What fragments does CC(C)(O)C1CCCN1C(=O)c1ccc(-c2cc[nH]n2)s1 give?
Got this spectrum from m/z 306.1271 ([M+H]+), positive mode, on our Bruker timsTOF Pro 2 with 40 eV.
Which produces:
peak_mz,Abund,annotation
105.045,3,
121.011,7,
122.008,2,C6H4NS+
149.017,5,C7H5N2S+
177.012,100,C8H5N2OS+
